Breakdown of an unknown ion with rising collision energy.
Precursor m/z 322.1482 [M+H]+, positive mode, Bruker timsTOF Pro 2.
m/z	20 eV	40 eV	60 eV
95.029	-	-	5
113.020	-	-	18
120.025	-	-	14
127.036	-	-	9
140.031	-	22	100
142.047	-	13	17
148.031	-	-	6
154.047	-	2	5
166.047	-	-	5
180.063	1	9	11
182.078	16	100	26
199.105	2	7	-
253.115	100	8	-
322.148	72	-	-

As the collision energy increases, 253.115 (C13H15F2N2O+) gives way to 140.031 (C7H4F2N+) as the dominant ion.
Question: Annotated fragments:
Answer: 253.115 C13H15F2N2O+; 182.078 C10H10F2N+; 180.063 C10H8F2N+; 142.047 C7H6F2N+; 140.031 C7H4F2N+; 120.025 C7H3FN+; 113.020 C6H3F2+
Question: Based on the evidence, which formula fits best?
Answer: C15H17F2N5O
Question: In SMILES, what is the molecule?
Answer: O=C(CCn1cncn1)NC1CCN(c2ccc(F)cc2F)C1
Question: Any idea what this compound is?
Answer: N-[1-(2,4-difluorophenyl)pyrrolidin-3-yl]-3-(1H-1,2,4-triazol-1-yl)propanamide
